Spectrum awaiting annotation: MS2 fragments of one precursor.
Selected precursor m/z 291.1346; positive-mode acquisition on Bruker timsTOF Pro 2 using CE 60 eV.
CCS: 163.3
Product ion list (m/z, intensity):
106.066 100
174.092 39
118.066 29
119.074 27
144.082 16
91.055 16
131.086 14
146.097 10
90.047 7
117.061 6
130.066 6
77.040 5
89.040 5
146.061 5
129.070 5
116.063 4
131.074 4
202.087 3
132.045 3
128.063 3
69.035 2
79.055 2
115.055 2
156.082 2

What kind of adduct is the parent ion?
[M+H]+
Exact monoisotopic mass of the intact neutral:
290.1267
Elemental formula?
C15H18N2O4
Substructure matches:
carboxylic acid, amide, lactam, benzene ring
Give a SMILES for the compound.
CC(NC(=O)Cc1ccc(N2CCCC2=O)cc1)C(=O)O
